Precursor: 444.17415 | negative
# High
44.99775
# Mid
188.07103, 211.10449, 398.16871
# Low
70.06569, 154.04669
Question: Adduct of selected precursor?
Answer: [M+HCOO]-
Question: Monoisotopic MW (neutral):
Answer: 399.1758
Question: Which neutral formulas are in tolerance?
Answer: C22H23F2N3O2 (+0.3 ppm), C16H25N5O7 (+1.4 ppm), C18H35Cl2NO2S (-1.5 ppm), C14H30N3O8P (-2.8 ppm), C14H22FN9O4 (-4.8 ppm); 50 CHNOPSFCl formulas within 5 ppm
Question: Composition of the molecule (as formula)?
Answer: C22H23F2N3O2
Question: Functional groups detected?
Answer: amide; lactam; aniline nitrogen; benzene ring; aryl fluoride
Question: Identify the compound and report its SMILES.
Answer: CN1CC(C(=O)N2CCCN(c3ccc(F)c(F)c3)CC2)c2ccccc2C1=O
Question: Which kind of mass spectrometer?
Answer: Orbitrap ID-X
Question: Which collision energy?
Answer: NCE 15/20/60 merged
